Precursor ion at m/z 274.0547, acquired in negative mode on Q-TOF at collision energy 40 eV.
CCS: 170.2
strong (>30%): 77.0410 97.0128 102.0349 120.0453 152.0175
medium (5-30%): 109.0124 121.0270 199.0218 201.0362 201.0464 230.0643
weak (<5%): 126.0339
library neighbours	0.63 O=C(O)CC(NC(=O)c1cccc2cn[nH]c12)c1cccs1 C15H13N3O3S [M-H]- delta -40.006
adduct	[M-H]-
candidate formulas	C14H13NO3S (+1.3 ppm), C12H15F2NS2 (+2.1 ppm), C8H14N5O2PS (+5.1 ppm), C13H16Cl2FN (-8.7 ppm); 34 CHNOPSFCl formulas within 10 ppm
formula	C14H13NO3S
fragments	152.0175 C7H6NOS-, 120.0453 C7H6NO-, 102.0349 C7H4N-
name	3-{[2-(thiophen-3-yl)ethyl]carbamoyl}benzoic acid
smiles	O=C(O)c1cccc(C(=O)NCCc2ccsc2)c1
